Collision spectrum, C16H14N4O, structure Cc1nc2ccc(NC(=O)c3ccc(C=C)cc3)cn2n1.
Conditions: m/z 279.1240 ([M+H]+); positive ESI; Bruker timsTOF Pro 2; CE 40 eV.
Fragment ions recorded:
m/z, int
77.039, 0.09
80.037, 0.06
81.045, 0.06
82.029, 0.03
103.055, 0.50
109.041, 0.07
121.064, 0.13
122.072, 0.27
131.050, 1.00
134.036, 0.03
148.075, 0.48
149.083, 0.28
150.067, 0.64
175.063, 0.63
279.125, 0.40
